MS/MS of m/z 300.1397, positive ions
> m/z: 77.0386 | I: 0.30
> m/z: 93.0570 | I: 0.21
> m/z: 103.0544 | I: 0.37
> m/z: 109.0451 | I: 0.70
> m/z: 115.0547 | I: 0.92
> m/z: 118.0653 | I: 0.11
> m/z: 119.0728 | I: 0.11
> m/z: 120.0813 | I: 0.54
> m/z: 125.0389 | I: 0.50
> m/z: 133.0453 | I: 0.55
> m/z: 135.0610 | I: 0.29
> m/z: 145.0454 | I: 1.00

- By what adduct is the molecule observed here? [M+H]+
- Formula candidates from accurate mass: C18H18FNO2 (+0.9 ppm), C10H23ClFN5S (-7.5 ppm), C14H14FN7 (+9.9 ppm); 29 CHNOPSFCl formulas within 10 ppm
- What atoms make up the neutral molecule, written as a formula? C18H18FNO2
- MS2 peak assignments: 145.0454 C10H6F+, 115.0547 C9H7+, 109.0451 C7H6F+
- Please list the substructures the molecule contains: amide, alcohol, benzene ring, aryl fluoride
- Enter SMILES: O=C(Nc1ccc(CCO)cc1)C1CC1c1cccc(F)c1
- Instrument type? Bruker timsTOF Pro 2
- Energy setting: 60 eV
- CCS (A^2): 179.6
